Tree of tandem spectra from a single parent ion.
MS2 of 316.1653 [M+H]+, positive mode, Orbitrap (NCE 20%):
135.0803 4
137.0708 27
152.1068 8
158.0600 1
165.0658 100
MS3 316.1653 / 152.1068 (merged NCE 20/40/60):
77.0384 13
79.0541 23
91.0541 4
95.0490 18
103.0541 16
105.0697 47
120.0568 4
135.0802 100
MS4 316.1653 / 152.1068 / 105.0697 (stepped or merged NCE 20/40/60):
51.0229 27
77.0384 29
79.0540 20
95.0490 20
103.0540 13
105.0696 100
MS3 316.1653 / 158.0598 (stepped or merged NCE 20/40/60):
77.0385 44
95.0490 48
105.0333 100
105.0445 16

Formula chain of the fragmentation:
C17H22N3O3+, minus C8H8N2O2 gives C9H14NO+, minus CH5NO gives C8H9+
C17H22N3O3+, minus C7H14N2O2 gives C10H8NO+
FORMULA	C17H21N3O3
SMILES	COc1ccccc1CCNC(=O)C(C)n1nc(C)ccc1=O
